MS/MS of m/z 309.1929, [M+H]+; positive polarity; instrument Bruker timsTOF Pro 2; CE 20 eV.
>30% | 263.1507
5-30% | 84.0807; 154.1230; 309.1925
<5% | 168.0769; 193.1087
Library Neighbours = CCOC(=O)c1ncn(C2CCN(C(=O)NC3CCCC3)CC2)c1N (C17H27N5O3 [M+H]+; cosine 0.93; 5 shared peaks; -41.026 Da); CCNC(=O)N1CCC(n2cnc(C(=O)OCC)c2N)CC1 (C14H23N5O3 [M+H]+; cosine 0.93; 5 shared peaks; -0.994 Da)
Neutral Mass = 308.1848
Formula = C15H24N4O3
Precursor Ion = C15H25N4O3+
Name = ethyl 5-amino-1-(1-butanoylpiperidin-4-yl)-1H-imidazole-4-carboxylate
Smiles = C(C)OC(=O)c1ncn(C2CCN(C(=O)CCC)CC2)c1N
